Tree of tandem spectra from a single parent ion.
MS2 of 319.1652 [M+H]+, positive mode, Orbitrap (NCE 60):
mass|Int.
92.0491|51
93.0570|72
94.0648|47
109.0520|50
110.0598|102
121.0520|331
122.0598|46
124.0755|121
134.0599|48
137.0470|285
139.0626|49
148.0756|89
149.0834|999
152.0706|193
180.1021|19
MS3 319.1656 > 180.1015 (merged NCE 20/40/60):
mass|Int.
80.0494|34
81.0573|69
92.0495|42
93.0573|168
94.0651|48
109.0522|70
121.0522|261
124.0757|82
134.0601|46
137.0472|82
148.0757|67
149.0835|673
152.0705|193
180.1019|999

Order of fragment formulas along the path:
C17H23N2O4+ -(C7H9NO2)-> C10H14NO2+
What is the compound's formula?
C17H22N2O4
Candidate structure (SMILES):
COc1cc(N)ccc1OCCCOc1ccc(N)cc1OC
